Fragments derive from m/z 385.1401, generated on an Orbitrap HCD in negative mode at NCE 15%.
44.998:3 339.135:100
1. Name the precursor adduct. [M+HCOO]-
2. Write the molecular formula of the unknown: C19H20N2O4
3. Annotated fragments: 339.135 C19H19N2O4-
4. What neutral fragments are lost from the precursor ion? CH2O2 (formic acid from the adduct) to 339.135
5. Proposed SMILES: CCOc1ccc(C(=O)Nc2ccc3c(c2)CC(=O)N3)cc1OCC
